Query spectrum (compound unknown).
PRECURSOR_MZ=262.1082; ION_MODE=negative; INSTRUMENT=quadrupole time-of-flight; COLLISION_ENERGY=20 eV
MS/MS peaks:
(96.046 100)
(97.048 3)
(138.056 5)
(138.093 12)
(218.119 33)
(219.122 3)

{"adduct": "[M-H]-", "neutral_losses": "CO2 (carbon dioxide) to 218.119", "formula": "C14H17NO4", "smiles": "O=C(CC1CC=CCC1)NCc1ccc(C(=O)O)o1"}
